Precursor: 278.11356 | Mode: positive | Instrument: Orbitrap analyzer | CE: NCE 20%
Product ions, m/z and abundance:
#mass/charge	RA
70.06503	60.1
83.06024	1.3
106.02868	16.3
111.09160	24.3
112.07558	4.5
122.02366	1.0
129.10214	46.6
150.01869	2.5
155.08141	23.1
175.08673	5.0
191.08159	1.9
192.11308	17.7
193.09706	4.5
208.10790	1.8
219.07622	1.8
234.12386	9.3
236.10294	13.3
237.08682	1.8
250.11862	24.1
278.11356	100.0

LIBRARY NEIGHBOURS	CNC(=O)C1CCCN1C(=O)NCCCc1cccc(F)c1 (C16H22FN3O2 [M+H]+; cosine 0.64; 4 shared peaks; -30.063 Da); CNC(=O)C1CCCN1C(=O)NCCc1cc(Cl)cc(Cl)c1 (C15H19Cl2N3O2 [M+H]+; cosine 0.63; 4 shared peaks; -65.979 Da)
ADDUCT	[M+H]+
FORMULA	C13H15N3O4
FRAGMENTS	129.10214 C6H13N2O+, 111.09160 C6H11N2+, 70.06503 C4H8N+
SMILES	CC(=O)NC1CCN(C(=O)c2ccc(C(=O)O)nc2)C1
